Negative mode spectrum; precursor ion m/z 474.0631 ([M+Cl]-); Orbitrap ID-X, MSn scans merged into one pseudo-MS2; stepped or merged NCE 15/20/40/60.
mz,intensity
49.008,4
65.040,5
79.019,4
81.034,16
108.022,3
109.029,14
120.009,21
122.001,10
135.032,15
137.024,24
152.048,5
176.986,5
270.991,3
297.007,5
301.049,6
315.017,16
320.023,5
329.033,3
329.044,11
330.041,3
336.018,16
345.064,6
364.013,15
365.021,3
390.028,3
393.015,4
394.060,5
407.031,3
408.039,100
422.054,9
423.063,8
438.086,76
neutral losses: ClH (hydrogen chloride) to 438.086
formula: C22H18ClN3O5
smiles: COc1cc(C(=O)Nc2ccc(Cl)c(-c3nc4ncccc4o3)c2)cc(OC)c1OC
